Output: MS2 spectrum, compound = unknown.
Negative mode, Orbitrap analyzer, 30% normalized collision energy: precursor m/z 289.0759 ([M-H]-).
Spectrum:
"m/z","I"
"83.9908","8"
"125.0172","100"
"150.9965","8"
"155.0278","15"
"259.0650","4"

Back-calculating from [M-H]-, 289.0759 + 1.0073 yields a neutral mass of 290.0832 Da.
Accurate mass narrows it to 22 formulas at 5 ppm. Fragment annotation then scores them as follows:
C11H16FN2O4P 0.0 ppm, 94%
C12H16ClFN2O3 -0.6 ppm, 94%
C8H15ClN8S +1.0 ppm, 97%
C13H14N4O2S -2.0 ppm, 100%
C8H17F2N2O5P -3.9 ppm, 94%
Evidence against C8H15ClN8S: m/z 259.0650 is matched only by C12H11N4OS- from C13H14N4O2S.
The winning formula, C13H14N4O2S, shows a -2.0 ppm deviation and RDBE 9.
Fragments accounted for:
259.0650 C12H11N4OS-, loss of formaldehyde (CH2O)
155.0278 C6H7N2OS-, loss of C7H6N2O
150.9965 C6H3N2OS-, loss of C7H10N2O
125.0172 C5H5N2S-, loss of C8H8N2O2
83.9908 C3H2NS-, loss of C10H11N3O2
Formula C13H14N4O2S - structure O=C(NCc1cccnc1)Nc1nc2c(s1)COCC2.
